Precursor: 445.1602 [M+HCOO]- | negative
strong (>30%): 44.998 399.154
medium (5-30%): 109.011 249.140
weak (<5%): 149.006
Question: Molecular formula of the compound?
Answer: C22H25FN2O2S
Question: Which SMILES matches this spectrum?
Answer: CC1(C(=O)NCc2cccc(F)c2)CCCN(C(=O)CSc2ccccc2)C1
Question: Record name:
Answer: N-[(3-FLUOROPHENYL)METHYL]-3-METHYL-1-[2-(PHENYLSULFANYL)ACETYL]PIPERIDINE-3-CARBOXAMIDE
Question: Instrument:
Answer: Orbitrap ID-X
Question: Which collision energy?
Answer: 15% (normalized)
